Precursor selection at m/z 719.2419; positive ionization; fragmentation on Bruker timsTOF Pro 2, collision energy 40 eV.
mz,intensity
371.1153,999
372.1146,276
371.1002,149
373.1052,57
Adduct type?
[2M+Na]+
What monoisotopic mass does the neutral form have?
348.1256
Assigned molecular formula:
C16H20N4O3S
